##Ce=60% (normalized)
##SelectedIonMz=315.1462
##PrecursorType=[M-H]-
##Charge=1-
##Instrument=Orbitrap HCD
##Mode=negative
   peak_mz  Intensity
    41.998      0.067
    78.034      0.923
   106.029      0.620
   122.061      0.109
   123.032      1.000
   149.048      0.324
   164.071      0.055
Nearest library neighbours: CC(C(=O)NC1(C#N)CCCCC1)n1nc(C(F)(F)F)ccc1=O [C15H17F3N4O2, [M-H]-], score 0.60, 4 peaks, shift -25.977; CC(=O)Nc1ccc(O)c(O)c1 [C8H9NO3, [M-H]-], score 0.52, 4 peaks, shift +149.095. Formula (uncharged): C16H20N4O3. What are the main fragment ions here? 149.048 C6H5N4O-; 122.061 C7H8NO-; 106.029 C6H4NO-; 78.034 C5H4N-; 41.998 CNO-. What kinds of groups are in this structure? urea; benzene ring; pyrazole. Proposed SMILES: CCc1nn(C)cc1NC(=O)Nc1ccc2c(c1)OC(C)(C)O2.
